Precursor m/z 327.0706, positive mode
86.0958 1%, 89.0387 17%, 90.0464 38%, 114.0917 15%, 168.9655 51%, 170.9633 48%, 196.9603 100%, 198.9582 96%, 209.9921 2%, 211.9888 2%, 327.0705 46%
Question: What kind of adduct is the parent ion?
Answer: [M+H]+
Question: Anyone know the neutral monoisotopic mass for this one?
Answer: 326.0630
Question: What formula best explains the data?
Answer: C14H19BrN2O2
Question: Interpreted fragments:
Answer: 196.9603 C8H6BrO+; 168.9655 C7H6Br+; 114.0917 C6H12NO+; 90.0464 C7H6+; 89.0387 C7H5+
Question: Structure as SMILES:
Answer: Cc1cc(Br)ccc1C(=O)NCC1CN(C)CCO1
Question: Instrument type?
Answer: Bruker timsTOF Pro 2
Question: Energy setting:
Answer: 20/40/60 eV combined
Question: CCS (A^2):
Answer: 176.7
